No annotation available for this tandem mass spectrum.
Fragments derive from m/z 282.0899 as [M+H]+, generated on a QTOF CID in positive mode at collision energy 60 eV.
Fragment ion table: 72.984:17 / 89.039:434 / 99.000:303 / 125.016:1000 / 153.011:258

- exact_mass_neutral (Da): 281.0819
- Ion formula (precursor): C14H17ClNO3+
- Give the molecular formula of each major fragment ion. 153.011 C8H6ClO+, 125.016 C7H6Cl+, 89.039 C7H5+
- Going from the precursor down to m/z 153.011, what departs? C6H11NO2
- Motif-indicating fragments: 125.016 = chlorobenzyl
- Molecular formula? C14H16ClNO3
- Structure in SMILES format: Cc1ccc(C(=O)N(CCC(=O)O)C2CC2)c(Cl)c1
- Title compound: 3-[1-(2-chloro-4-methylphenyl)-N-cyclopropylformamido]propanoic acid
